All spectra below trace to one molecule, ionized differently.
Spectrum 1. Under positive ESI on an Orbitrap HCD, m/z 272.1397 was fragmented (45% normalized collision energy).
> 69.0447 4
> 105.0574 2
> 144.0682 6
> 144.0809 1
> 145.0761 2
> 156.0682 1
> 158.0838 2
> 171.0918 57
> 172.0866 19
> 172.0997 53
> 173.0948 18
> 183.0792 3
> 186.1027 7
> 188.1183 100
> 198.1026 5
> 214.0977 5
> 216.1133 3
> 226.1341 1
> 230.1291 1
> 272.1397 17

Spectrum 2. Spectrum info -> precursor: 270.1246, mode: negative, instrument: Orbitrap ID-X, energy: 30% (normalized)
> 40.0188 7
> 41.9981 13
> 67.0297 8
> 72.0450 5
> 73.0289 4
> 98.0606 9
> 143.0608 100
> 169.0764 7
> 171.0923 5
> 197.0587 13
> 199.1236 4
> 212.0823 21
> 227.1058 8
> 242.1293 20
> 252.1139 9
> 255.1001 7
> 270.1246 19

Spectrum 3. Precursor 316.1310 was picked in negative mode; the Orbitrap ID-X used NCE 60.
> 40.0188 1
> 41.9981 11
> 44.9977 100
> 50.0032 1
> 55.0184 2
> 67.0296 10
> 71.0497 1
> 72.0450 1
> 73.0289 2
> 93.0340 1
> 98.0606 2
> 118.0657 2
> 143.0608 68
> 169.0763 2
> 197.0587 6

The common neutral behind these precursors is 271.1324 from 272.1397 as [M+H]+, 271.1319 from 270.1246 as [M-H]-, 271.1328 from 316.1310 as [M+HCOO]-.
Formula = C15H17N3O2
Fragments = from the [M+HCOO]- precursor, 197.0587 C11H7N3O-, 143.0608 C9H7N2-, 67.0296 C3H3N2-, 41.9981 CNO-
Smiles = c1(C(C)NC(=O)C2(O)CC2)ccc(-n2ccnc2)cc1
